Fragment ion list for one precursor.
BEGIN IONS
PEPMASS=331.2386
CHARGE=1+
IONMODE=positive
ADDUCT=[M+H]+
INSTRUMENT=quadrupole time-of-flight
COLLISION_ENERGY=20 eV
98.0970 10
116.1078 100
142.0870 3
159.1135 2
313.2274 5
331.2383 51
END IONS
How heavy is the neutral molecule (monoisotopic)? 330.2307
Formula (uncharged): C20H30N2O2
Output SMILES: C1CCC(CNC(=O)N(C)CC2CC(O)C2)(c2cccc(C)c2)C1
What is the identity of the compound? 3-[(3-hydroxycyclobutyl)methyl]-3-methyl-1-{[1-(3-methylphenyl)cyclopentyl]methyl}urea
